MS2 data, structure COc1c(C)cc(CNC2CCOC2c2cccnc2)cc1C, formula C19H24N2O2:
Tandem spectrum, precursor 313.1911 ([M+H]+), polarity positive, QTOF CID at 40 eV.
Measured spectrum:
mz,intensity
163.0759,3
149.0966,100
134.0740,4
120.0815,2
110.0607,25
105.0707,7
CCS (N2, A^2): 168.1
